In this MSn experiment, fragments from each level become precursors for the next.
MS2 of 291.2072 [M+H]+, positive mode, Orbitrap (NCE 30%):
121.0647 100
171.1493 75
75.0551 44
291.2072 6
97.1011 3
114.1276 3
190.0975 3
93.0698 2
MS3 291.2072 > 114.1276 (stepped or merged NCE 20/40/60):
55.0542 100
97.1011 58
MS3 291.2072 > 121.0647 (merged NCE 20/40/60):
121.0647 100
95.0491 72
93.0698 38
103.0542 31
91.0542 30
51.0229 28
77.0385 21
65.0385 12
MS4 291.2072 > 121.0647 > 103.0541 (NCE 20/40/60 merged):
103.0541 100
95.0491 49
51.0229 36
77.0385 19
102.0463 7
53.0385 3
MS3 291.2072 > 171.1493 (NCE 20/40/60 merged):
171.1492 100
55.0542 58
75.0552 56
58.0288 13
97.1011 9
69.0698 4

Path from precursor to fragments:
C17H27N2O2+ -(C10H11NO2)-> C7H16N+
C17H27N2O2+ -(C9H18N2O)-> C8H9O+ -(H2O)-> C8H7+
C17H27N2O2+ -(C8H8O)-> C9H19N2O+
{"formula": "C17H26N2O2", "smiles": "CC(c1cccc(O)c1)N(C)C(=O)NC1CCCCCC1"}
